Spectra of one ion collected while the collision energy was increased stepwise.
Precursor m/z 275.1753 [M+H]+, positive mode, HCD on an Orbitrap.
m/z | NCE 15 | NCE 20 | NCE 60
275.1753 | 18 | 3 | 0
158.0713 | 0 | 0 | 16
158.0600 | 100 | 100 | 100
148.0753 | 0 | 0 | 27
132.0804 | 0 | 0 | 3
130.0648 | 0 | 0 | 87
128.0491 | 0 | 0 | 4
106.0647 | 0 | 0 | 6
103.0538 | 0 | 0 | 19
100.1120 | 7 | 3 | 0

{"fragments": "158.0600 C10H8NO+, 130.0648 C9H8N+", "formula": "C16H22N2O2", "smiles": "CCC(C)C(CO)NC(=O)c1ccc2ccn(C)c2c1"}
